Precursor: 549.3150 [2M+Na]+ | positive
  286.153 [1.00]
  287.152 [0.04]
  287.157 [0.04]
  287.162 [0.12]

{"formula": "C14H21N3O2", "precursor_ion": "C28H42N6NaO4+", "instrument": "Bruker timsTOF Pro 2", "collision_energy": "20 eV", "ccs": "244.2"}
